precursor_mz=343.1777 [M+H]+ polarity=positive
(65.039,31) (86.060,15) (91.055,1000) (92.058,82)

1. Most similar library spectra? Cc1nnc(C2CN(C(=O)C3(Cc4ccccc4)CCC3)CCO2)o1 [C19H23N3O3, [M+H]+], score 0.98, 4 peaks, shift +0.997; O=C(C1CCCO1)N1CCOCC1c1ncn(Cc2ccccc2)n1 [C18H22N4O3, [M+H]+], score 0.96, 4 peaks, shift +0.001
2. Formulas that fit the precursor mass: C11H28ClN6O2P (+1.3 ppm), C18H22N4O3 (+3.6 ppm), C13H20F2N8O (-7.0 ppm); 46 CHNOPSFCl formulas within 10 ppm
3. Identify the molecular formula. C18H22N4O3
4. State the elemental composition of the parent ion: C18H23N4O3+
5. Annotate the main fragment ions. 91.055 C7H7+
6. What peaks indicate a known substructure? 91.055 = benzyl/tropylium
7. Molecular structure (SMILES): CC(Cn1cccn1)NC(=O)C1COCC(=O)N1Cc1ccccc1
8. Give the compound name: 4-benzyl-5-oxo-N-[1-(1H-pyrazol-1-yl)propan-2-yl]morpholine-3-carboxamide
9. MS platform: Bruker timsTOF Pro 2
10. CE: 60 eV
11. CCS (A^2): 176.3
